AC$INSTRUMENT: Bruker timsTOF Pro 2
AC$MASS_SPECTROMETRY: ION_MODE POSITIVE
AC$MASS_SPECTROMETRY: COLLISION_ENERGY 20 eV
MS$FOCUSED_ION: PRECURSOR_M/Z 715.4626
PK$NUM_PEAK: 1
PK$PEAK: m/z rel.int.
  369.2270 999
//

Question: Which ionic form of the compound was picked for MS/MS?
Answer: [2M+Na]+
Question: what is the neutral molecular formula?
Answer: C19H30N4O2
Question: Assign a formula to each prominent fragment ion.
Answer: 369.2270 C19H30N4NaO2+
